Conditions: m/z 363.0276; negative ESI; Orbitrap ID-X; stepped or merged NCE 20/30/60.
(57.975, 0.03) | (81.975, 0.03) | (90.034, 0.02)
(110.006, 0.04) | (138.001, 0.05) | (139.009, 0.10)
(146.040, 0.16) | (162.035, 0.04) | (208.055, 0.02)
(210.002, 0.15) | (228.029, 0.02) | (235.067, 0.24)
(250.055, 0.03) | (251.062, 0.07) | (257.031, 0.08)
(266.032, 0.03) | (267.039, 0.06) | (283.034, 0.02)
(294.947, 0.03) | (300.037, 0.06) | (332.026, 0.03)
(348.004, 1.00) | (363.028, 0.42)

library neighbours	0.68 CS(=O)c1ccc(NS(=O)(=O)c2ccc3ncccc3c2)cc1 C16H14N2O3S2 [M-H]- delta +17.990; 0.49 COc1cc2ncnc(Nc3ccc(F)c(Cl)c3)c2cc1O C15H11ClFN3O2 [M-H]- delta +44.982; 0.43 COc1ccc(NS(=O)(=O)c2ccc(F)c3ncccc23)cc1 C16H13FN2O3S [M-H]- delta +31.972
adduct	[M-H]-
candidate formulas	C16H13FN2O3S2 (-0.8 ppm), C15H9FN2O8 (+1.6 ppm), C12H16ClF3O5S (-2.8 ppm), C9H10F5N4O4P (-3.0 ppm), C10H11Cl2FN8O2 (-4.7 ppm); 88 CHNOPSFCl formulas within 5 ppm
formula	C16H13FN2O3S2
precursor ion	C16H12FN2O3S2-
fragments	348.004 C15H9FN2O3S2-, 146.040 C9H5FN-, 139.009 C6H5NOS-
smiles	O=S(=O)(Nc1cccc([S+](C)[O-])c1)c1ccc(F)c2ncccc12
